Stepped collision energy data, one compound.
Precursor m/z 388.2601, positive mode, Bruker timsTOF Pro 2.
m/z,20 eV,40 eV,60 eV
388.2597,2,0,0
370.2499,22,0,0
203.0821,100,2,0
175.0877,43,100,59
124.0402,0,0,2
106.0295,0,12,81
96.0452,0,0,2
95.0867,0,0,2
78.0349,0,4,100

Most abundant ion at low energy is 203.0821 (C11H11N2O2+); at high energy it is 78.0349 (C5H4N+).
{"adduct": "[M+H]+", "fragments": "370.2499 C22H32N3O2+, 203.0821 C11H11N2O2+, 175.0877 C10H11N2O+, 106.0295 C6H4NO+, 78.0349 C5H4N+", "formula": "C22H33N3O3", "smiles": "CC(C)(C)C1CCC(O)(CNC(=O)C2CCCN2C(=O)c2ccccn2)CC1"}
